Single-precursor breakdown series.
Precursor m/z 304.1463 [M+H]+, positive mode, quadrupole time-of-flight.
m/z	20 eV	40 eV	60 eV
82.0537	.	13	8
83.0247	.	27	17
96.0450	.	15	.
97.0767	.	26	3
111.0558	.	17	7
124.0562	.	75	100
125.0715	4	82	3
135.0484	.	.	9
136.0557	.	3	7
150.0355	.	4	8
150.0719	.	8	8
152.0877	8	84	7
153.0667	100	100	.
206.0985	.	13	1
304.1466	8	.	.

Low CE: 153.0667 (C7H9N2O2+) most intense. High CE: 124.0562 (C7H7FN+) most intense.
Formula	C16H18FN3O2
Smiles	Cc1noc(CCCC(=O)N2CCCc3cc(F)ccc32)n1
